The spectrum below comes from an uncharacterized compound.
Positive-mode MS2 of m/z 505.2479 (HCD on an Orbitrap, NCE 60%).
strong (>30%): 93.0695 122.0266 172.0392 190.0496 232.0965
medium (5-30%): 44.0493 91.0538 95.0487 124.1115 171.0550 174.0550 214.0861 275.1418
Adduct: [M+H]+
Formula: C25H36N4O5S
Name: Velusetrag
Smiles: O=S(C)(=O)N(C)CC(O)CN1C2CCC1CC(NC(=O)c1cc3ccccc3n(C(C)C)c1=O)C2
